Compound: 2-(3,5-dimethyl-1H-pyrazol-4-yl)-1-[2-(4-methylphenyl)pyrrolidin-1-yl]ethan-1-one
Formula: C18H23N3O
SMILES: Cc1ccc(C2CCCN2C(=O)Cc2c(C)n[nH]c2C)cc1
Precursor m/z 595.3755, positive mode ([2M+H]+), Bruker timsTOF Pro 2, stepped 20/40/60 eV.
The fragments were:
Product m/z|Relative intensity|Annotation
109.0762|11|C6H9N2+
137.0713|5|C7H9N2O+
145.1015|9|C11H13+
162.1278|4|C11H16N+
298.1912|100|C18H24N3O+
